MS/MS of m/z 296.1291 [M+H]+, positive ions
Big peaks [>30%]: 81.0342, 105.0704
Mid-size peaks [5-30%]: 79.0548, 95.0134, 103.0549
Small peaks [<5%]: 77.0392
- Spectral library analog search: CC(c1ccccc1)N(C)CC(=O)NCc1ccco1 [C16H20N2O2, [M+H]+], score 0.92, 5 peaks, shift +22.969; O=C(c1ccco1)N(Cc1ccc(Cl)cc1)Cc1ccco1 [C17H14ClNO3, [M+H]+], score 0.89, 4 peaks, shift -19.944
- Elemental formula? C18H17NO3
- Main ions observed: 105.0704 C8H9+, 103.0549 C8H7+, 95.0134 C5H3O2+, 81.0342 C5H5O+, 79.0548 C6H7+
- Does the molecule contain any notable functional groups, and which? amide; benzene ring; furan
- Tentative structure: Cc1ccc(CN(Cc2ccco2)C(=O)c2ccco2)cc1
- Identity: N-[(furan-2-yl)methyl]-N-[(4-methylphenyl)methyl]furan-2-carboxamide
- Instrument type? Bruker timsTOF Pro 2
- Which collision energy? 40 eV
